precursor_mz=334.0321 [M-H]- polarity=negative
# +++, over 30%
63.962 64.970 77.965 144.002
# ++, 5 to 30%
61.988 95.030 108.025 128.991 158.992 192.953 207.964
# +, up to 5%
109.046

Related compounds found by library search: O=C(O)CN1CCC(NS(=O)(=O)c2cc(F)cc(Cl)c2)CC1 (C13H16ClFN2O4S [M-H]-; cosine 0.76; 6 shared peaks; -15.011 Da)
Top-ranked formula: C13H15ClFNO4S
Best-matching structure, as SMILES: O=C(O)CCC1CCCN1S(=O)(=O)c1cc(F)ccc1Cl
MS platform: Orbitrap ID-X
CE: 60% (normalized)
